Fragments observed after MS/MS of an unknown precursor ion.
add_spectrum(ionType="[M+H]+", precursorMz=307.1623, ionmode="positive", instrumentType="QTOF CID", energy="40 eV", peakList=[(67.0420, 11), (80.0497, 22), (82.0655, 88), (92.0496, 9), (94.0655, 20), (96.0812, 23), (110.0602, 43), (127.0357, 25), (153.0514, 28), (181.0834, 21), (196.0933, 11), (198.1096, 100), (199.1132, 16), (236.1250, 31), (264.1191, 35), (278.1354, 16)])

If [M+H]+ is correct, the neutral compound is 307.1623 - 1.0073 = 306.1550 Da.
24 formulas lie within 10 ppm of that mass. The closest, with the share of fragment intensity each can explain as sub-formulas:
C17H20F2N2O +2.1 ppm, 100%
C11H22N4O6 +3.6 ppm, 91%
C10H17F3N8 +7.2 ppm, 88%
Fragment-based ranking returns C17H20F2N2O; error = +2.1 ppm, RDBE = 8.
Breaking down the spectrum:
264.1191 C15H16F2NO+, loss of C2H5N
236.1250 C14H16F2N+, loss of C3H5NO
198.1096 C11H14F2N+, loss of C6H7NO
153.0514 C9H7F2+, loss of C8H14N2O
127.0357 C7H5F2+, loss of C10H16N2O
110.0602 C6H8NO+, loss of C11H13F2N
96.0812 C6H10N+, loss of C11H11F2NO
82.0655 C5H8N+, loss of C12H13F2NO
80.0497 C5H6N+, loss of C12H15F2NO
Bond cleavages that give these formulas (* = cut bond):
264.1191 *C1C(*)C1C(=O)N1CCC(c2cccc(F)c2F)CC1
198.1096 *N1CCC(c2cccc(F)c2F)CC1
127.0357 *C(*)c1cccc(F)c1F
110.0602 *C(=O)C1C2CNCC21
This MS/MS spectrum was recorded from O=C(C1C2CNCC21)N1CCC(c2cccc(F)c2F)CC1, which has the formula C17H20F2N2O.
